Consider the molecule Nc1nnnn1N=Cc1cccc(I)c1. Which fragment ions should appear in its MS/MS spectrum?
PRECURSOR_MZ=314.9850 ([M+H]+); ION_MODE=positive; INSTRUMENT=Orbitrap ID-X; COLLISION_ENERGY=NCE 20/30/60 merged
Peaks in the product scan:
mz <- c(43.0290, 76.0303, 86.0459, 89.0382, 90.0462, 91.0413, 104.0492, 105.0571, 118.0524, 131.0602, 132.0682, 160.0743, 216.9510, 229.9464, 231.9620, 241.9462, 286.9788, 314.9850)
intensity <- c(0.922, 0.064, 0.142, 0.181, 0.353, 0.145, 0.258, 0.062, 0.278, 0.109, 0.505, 1.000, 0.445, 0.057, 0.067, 0.094, 0.049, 0.218)
annotation <- c(NA, "C6H4+", "CH4N5+", "C7H5+", NA, NA, "C7H6N+", "C7H7N+", NA, NA, NA, NA, NA, "C7H5IN+", "C7H7IN+", NA, NA, "C8H8IN6+")
